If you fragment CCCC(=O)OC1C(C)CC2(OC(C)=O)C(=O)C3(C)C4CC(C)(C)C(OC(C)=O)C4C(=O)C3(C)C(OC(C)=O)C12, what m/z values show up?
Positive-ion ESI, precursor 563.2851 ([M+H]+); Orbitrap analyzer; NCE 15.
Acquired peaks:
| m/z | relative abundance |
| :-: | :-: |
| 123.0801 | 8 |
| 173.0960 | 6 |
| 191.1064 | 19 |
| 267.1738 | 14 |
| 277.1586 | 36 |
| 285.1849 | 15 |
| 295.1694 | 56 |
| 313.1800 | 31 |
| 327.1949 | 9 |
| 337.1794 | 4 |
| 355.1905 | 45 |
| 373.2011 | 100 |
| 383.2226 | 9 |
| 415.2113 | 5 |
| 443.2429 | 32 |
| 503.2637 | 23 |
